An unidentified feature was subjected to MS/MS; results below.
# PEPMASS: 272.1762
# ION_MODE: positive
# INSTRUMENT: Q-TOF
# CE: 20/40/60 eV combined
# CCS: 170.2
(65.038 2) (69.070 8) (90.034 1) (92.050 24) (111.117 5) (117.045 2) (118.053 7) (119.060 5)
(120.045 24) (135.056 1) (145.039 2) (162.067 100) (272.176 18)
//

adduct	[M+H]+
formula	C16H21N3O
smiles	C1CCCCCCC1Nc1cccc(-c2nnco2)c1
